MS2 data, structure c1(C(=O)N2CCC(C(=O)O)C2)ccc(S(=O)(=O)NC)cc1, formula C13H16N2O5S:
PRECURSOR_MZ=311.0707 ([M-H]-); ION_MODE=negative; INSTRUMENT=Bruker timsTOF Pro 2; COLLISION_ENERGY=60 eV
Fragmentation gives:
63.9631:8 64.9710:12 76.0326:18 92.0267:3 93.9976:100 132.0452:11 139.9942:35 148.0405:24 170.0283:9
Ion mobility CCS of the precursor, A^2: 175.1
